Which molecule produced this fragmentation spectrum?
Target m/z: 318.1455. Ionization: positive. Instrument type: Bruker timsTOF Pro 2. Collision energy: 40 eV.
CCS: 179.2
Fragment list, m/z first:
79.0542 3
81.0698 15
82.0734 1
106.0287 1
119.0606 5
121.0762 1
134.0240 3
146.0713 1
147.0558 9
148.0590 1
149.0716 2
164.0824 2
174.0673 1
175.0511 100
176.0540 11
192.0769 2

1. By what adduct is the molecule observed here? [M+H]+
2. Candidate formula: C16H19N3O4
3. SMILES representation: C1CC(C(=O)O)CCC1NC(=O)c1cn(C)nc1-c1ccco1
4. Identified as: 4-[3-(furan-2-yl)-1-methyl-1H-pyrazole-4-amido]cyclohexane-1-carboxylic acid
